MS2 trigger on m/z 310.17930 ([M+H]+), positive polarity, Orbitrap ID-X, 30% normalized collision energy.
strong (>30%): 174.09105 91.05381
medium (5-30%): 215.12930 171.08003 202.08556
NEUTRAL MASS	309.1729
PRECURSOR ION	C20H24NO2+
FRAGMENTS	202.08556 C12H12NO2+; 174.09105 C11H12NO+; 171.08003 C12H11O+; 91.05381 C7H7+
DIAGNOSTIC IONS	91.05381 = benzyl/tropylium
FORMULA	C20H23NO2
RDBE	10
GROUPS	lactam, benzene ring
SMILES	CCCOc1ccc(C2CC(=O)Nc3cc(C)c(C)cc32)cc1
